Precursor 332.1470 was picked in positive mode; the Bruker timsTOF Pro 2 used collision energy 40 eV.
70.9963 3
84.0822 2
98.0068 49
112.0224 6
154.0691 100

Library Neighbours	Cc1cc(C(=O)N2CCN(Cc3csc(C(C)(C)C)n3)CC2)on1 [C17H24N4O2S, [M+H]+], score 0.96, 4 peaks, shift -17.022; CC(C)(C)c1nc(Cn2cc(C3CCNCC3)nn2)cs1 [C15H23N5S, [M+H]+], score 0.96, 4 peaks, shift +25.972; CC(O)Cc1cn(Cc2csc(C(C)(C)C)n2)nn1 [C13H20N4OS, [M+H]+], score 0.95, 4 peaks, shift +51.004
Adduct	[M+H]+
Formula	C14H25N3O2S2
Fragments	154.0691 C8H12NS+; 98.0068 C4H4NS+
Name	N-[(2-tert-butyl-1,3-thiazol-4-yl)methyl]-1-methanesulfonylpiperidin-4-amine
Smiles	O=S(C)(=O)N1CCC(NCc2csc(C(C)(C)C)n2)CC1
